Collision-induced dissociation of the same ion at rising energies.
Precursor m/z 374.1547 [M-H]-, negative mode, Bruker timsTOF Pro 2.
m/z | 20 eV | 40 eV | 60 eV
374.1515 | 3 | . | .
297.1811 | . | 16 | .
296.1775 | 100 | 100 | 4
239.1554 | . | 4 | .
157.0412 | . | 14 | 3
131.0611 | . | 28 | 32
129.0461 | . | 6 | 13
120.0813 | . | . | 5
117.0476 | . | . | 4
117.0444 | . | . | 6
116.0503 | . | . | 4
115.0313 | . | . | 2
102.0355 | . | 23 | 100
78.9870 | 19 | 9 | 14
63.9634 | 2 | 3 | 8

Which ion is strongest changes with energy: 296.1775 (C18H22N3O-) at the low end, 102.0355 (C7H4N-) at the high end.
Fragments: 296.1775 C18H22N3O-; 157.0412 C9H5N2O-; 131.0611 C8H7N2-; 129.0461 C8H5N2-; 102.0355 C7H4N-; 78.9870 CH3O2S-
Formula: C19H25N3O3S
Smiles: CC(NC(=O)CN(c1cccc(C#N)c1)S(C)(=O)=O)C1CC2CCC1C2
